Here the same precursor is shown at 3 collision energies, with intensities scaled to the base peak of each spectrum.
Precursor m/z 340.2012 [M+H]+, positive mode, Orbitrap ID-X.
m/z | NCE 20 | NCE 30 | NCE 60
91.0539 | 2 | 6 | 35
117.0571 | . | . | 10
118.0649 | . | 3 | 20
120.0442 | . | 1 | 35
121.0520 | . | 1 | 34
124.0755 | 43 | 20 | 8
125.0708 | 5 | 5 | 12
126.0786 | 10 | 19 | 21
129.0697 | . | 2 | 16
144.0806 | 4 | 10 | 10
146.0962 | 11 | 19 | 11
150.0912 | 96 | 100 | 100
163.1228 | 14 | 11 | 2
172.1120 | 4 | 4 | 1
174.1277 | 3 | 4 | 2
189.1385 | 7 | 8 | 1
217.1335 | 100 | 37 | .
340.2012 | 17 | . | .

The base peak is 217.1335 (C13H17N2O+) when the collision energy is low and 150.0912 (C9H12NO+) when it is high.
FORMULA: C20H25N3O2
SMILES: CCC(Cc1ccccc1)=NNC(=O)C(C)Nc1ccccc1OC
